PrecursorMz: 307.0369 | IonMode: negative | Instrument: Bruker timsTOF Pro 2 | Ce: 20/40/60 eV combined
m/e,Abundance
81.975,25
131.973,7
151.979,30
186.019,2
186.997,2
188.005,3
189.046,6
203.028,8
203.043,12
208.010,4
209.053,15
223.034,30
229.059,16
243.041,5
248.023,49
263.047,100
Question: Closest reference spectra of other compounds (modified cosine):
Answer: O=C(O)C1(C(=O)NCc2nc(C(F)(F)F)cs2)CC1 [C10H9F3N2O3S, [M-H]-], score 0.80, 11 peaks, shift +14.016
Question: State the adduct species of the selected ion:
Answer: [M-H]-
Question: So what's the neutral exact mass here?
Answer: 308.0442
Question: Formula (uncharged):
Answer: C11H11F3N2O3S
Question: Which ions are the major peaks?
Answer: 263.047 C10H10F3N2OS-; 248.023 C9H7F3N2OS-; 223.034 C10H8FN2OS-; 151.979 C4HF3NS-; 81.975 C3NS-
Question: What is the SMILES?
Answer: CN(Cc1nc(C(F)(F)F)cs1)C(=O)C1(C(=O)O)CC1
